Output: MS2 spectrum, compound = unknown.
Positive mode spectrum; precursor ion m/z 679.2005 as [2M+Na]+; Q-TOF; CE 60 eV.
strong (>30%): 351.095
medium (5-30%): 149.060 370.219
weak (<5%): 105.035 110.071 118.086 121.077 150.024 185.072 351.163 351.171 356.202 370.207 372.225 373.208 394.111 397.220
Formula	C17H16N2O5
Smiles	COC(=O)c1ccc(C(=O)NCc2cccc3c2OCCO3)nc1
